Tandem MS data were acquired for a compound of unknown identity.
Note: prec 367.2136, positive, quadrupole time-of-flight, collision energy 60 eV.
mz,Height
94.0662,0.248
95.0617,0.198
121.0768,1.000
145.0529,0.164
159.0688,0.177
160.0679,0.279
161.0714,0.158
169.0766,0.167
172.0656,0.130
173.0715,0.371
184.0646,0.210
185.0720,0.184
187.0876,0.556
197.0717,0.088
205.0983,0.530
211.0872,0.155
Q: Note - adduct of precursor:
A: [M+H]+
Q: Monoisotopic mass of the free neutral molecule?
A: 366.2056
Q: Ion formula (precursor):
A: C21H27N4O2+
Q: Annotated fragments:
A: 187.0876 C11H11N2O+, 173.0715 C10H9N2O+, 121.0768 C7H9N2+
Q: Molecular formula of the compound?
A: C21H26N4O2
Q: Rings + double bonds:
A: 11
Q: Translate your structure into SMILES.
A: c12nccc(N3CCOC(Cn4cc(C)cn4)C3)c1cccc2OCCC
